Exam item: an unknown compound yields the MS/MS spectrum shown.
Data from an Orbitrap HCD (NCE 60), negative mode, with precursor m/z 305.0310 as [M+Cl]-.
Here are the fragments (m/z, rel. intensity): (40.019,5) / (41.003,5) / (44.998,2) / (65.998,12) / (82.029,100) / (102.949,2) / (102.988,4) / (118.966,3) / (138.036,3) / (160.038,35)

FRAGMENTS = 160.038 C7H5F3N-; 82.029 C4H4NO-; 65.998 C3NO-; 40.019 C2H2N-
FORMULA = C12H9F3N2O2
RDBE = 8
GROUPS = amide; benzene ring; trifluoromethyl
SMILES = Cc1oncc1C(=O)Nc1ccc(C(F)(F)F)cc1
NAME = leflunomide
